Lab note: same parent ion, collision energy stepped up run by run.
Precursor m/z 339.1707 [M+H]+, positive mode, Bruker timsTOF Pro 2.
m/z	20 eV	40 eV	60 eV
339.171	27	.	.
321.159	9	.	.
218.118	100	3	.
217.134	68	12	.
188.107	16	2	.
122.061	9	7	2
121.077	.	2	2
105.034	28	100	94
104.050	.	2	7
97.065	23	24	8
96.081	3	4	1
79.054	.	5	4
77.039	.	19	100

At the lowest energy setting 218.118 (C13H16NO2+) is the base peak; at the highest, 77.039 (C6H5+) is.
Main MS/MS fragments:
218.118 C13H16NO2+; 217.134 C13H17N2O+; 188.107 C12H14NO+; 105.034 C7H5O+; 97.065 C6H9O+; 77.039 C6H5+
Formula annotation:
C20H22N2O3
Common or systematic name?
N-{4-[(phenylformamido)methyl]oxan-4-yl}benzamide
Best-matching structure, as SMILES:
O=C(NCC1(NC(=O)c2ccccc2)CCOCC1)c1ccccc1
